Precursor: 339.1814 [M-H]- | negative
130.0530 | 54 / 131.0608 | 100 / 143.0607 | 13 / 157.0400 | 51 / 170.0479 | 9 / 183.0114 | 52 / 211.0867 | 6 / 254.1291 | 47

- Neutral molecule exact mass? 340.1899
- Possible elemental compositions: C14H24F4N4O (+0.2 ppm), C12H29FN6S2 (+2.2 ppm), C12H29N4O5P (+3.3 ppm), C19H24N4O2 (-3.7 ppm), C11H25FN6O5 (+4.8 ppm); 21 CHNOPSFCl formulas within 5 ppm
- Candidate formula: C19H24N4O2
- Report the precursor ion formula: C19H23N4O2-
- Predicted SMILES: CNC(=O)c1cc2cc(NC(=O)C3CCN(C4CC4)CC3)ccc2[nH]1
- Instrument: Orbitrap ID-X
- Energy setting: 60% (normalized)
